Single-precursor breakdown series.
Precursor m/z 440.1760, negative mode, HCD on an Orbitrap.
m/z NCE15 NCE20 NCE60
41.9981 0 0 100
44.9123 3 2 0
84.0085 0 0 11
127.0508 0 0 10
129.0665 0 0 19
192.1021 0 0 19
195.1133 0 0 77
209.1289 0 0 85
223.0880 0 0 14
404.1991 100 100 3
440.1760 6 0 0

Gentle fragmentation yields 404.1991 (C21H27FN3O4-) as the main ion, while stronger fragmentation makes 41.9981 (CNO-) the main ion.
{"adduct": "[M+Cl]-", "fragments": "404.1991 C21H27FN3O4-; 209.1289 C11H17N2O2-; 195.1133 C10H15N2O2-; 192.1021 C11H14NO2-; 129.0665 C5H9N2O2-; 127.0508 C5H7N2O2-; 84.0085 C3H2NO2-; 41.9981 CNO-", "formula": "C21H28FN3O4", "smiles": "CC1CC(C)CC2(C1)NC(=O)N(CC(=O)NC(C)C(O)c1ccc(F)cc1)C2=O"}
